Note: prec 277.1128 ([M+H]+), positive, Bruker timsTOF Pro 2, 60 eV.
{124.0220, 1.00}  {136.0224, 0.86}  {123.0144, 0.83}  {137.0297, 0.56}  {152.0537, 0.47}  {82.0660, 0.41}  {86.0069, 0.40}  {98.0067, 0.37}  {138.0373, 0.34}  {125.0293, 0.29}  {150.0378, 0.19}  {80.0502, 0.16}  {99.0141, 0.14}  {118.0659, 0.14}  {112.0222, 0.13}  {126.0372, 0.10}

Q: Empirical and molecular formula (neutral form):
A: C13H16N4OS
Q: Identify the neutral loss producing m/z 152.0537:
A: C5H7N3O
Q: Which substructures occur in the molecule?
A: piperidine, thiazole, pyrimidine
Q: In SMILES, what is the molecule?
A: Cc1nc(O)cc(N2CCC(c3nccs3)CC2)n1
Q: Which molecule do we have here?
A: 2-methyl-6-[4-(1,3-thiazol-2-yl)piperidin-1-yl]pyrimidin-4-ol
